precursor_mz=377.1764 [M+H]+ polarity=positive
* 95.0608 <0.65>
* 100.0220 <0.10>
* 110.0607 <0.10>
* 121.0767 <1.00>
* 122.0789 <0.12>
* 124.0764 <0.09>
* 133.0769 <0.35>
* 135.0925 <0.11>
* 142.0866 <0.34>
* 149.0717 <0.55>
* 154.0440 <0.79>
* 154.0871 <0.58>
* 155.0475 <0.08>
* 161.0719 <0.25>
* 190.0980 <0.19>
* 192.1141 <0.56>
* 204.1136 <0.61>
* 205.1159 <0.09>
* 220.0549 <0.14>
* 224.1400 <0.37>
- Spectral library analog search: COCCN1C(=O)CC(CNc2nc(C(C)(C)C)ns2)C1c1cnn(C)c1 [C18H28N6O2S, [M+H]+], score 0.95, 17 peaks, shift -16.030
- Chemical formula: C17H24N6O2S
- Assigned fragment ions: 154.0440 C6H8N3S+; 121.0767 C7H9N2+; 95.0608 C5H7N2+
- Can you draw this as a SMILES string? COCCN1C(=O)CC(CNc2nc(C3CC3)ns2)C1c1cnn(C)c1
- Instrument: Bruker timsTOF Pro 2
- Which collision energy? 40 eV
- CCS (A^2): 188.7
